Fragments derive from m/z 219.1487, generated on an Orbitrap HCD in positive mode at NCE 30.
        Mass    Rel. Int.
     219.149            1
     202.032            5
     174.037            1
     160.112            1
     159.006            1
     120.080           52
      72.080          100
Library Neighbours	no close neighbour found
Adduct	[M+H]+
Candidate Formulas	C13H18N2O (-2.2 ppm), C6H15FN8 (+4.8 ppm)
Formula	C13H18N2O
Precursor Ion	C13H19N2O+
Fragments	120.080 C8H10N+, 72.080 C4H10N+
Name	(5R)-(+)-2,2,3-Trimethyl-5-benzyl-4-imidazolidinone
Smiles	CN1C(=O)C(Cc2ccccc2)NC1(C)C
